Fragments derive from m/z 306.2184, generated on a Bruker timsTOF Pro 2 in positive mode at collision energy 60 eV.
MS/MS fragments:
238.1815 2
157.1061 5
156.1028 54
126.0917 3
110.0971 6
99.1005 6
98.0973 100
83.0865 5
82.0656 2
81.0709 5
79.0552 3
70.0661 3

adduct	[M+H]+
neutral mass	305.2103
precursor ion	C17H28N3O2+
fragments	156.1028 C8H14NO2+, 110.0971 C7H12N+, 98.0973 C6H12N+, 83.0865 C6H11+, 81.0709 C6H9+
formula	C17H27N3O2
rdbe	6
groups	amide; piperidine; pyrazole
smiles	C1CCCC(OCC(=O)N2CCCCC2Cn2cccn2)C1
